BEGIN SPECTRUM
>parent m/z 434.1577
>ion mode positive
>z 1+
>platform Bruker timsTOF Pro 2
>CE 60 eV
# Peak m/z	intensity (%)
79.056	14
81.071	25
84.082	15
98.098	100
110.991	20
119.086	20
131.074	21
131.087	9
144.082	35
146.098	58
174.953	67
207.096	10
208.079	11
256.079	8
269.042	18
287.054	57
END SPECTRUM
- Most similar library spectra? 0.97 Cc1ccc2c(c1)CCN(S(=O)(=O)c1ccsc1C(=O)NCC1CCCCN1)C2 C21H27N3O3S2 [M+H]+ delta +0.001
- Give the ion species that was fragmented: [M+H]+
- Assigned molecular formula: C21H27N3O3S2
- State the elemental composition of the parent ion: C21H28N3O3S2+
- Which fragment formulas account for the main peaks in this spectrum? 174.953 C5H3O3S2+; 146.098 C10H12N+; 98.098 C6H12N+
- Contained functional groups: amide, secondary amine, sulfonamide, benzene ring, piperidine, thiophene
- Give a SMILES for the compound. Cc1ccc2c(c1)CN(S(=O)(=O)c1ccsc1C(=O)NCC1CCCCN1)CC2
